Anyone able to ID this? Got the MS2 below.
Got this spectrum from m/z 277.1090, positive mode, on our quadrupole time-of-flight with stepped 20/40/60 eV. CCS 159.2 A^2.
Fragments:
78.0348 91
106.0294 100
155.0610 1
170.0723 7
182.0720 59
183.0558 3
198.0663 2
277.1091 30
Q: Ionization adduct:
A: [M+H]+
Q: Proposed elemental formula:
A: C16H12N4O
Q: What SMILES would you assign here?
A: O=C(c1cccnc1)N(c1ccccn1)c1ccccn1
